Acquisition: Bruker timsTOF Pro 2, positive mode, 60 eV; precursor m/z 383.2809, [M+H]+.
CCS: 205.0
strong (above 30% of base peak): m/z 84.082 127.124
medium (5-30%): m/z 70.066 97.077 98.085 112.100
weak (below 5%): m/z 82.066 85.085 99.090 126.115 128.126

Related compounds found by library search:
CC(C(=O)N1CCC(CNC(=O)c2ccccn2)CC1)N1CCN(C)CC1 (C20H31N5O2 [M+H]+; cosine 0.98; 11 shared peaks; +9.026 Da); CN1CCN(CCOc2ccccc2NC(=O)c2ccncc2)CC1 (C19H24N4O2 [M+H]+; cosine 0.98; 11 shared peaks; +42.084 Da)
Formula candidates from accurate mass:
C15H36ClFN8 (+0.2 ppm), C23H34N4O (+0.9 ppm), C18H40FN2O3P (-6.4 ppm), C16H39N4O4P (+7.1 ppm); 23 CHNOPSFCl formulas within 10 ppm
Formula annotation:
C23H34N4O
Assign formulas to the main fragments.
127.124 C7H15N2+; 112.100 C6H12N2+; 98.085 C5H10N2+; 84.082 C5H10N+; 70.066 C4H8N+
Diagnostic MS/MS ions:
84.082 = tetrahydropyridinium (piperidine type)
Structure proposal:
CCc1cccc2c(C3CCN(C(=O)C(C)N4CCN(C)CC4)CC3)c[nH]c12
